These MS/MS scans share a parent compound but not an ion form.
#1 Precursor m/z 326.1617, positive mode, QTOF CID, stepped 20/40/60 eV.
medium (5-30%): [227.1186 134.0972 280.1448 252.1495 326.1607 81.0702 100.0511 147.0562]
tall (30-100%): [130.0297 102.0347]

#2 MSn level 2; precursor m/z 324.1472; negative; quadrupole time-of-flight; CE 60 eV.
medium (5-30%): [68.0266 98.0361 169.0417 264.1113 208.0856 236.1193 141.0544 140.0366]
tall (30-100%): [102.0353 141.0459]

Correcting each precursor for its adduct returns 325.1544 from 326.1617 as [M+H]+, 325.1545 from 324.1472 as [M-H]-.
1. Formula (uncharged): C17H19N5O2
2. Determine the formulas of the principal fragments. from the [M+H]+ precursor, 227.1186 C14H15N2O+, 134.0972 C9H12N+, 130.0297 C8H4NO+, 102.0347 C7H4N+, 81.0702 C6H9+
3. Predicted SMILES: N#Cc1cccc(C(=O)NC2CCCCC2n2cc(CO)nn2)c1
